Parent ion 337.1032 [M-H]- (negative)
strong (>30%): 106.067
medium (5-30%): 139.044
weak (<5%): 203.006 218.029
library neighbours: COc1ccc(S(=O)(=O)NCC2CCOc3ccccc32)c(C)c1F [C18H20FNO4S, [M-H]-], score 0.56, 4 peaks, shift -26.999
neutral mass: 338.1100
formula: C16H19FN2O3S
fragments: 203.006 C7H6FNO3S-, 106.067 C7H8N-
rdbe: 8
smiles: COc1ccc(S(=O)(=O)NCCc2ccncc2C)c(C)c1F
instrument: Bruker timsTOF Pro 2
collision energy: 40 eV
ccs: 178.0
